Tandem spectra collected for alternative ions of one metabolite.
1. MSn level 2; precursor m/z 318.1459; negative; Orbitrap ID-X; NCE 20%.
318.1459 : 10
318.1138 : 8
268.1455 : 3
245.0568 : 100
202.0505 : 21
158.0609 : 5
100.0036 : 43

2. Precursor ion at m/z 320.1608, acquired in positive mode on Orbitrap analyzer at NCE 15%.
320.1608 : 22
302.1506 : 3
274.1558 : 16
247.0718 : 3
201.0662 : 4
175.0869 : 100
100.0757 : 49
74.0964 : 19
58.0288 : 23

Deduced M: 319.1532 from 318.1459 as [M-H]-, 319.1535 from 320.1608 as [M+H]+.
Question: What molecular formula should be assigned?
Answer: C16H21N3O4
Question: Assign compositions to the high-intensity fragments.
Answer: from the [M-H]- precursor, 268.1455 C16H18N3O-, 245.0568 C12H9N2O4-, 202.0505 C11H8NO3-, 158.0609 C10H8NO-, 100.0036 C3H2NO3-
Question: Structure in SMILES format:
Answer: CC(C)N(C)C(=O)NC(Cc1c[nH]c2ccc(O)cc12)C(=O)O
